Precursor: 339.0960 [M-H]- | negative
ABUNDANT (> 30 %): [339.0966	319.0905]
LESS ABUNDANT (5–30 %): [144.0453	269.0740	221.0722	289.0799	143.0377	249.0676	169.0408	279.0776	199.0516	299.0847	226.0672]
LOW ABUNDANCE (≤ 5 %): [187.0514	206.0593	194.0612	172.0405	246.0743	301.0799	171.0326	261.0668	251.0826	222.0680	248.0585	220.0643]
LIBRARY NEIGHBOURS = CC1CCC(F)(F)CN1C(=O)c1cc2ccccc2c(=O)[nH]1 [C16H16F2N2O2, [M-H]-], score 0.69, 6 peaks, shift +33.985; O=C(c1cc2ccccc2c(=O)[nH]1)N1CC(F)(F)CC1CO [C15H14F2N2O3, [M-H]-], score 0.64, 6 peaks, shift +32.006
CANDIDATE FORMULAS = C16H15F3N2O3 (-0.6 ppm), C13H17ClN6O3 (-5.3 ppm), C17H22FO2PS (-8.6 ppm); 90 CHNOPSFCl formulas within 10 ppm
FORMULA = C16H15F3N2O3
FRAGMENTS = 319.0905 C16H13F2N2O3-; 289.0799 C15H11F2N2O2-; 221.0722 C14H9N2O-; 144.0453 C9H6NO-; 143.0377 C9H5NO-
GROUPS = amide; alcohol; benzene ring; pyridine; pyrrolidine; trifluoromethyl
SMILES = O=C(c1c[nH]c(=O)c2ccccc12)N1CCC(C(F)(F)F)C1CO
NAME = 4-[2-(hydroxymethyl)-3-(trifluoromethyl)pyrrolidine-1-carbonyl]-1,2-dihydroisoquinolin-1-one
INSTRUMENT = Bruker timsTOF Pro 2
COLLISION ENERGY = stepped 20/40/60 eV
CCS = 173.6
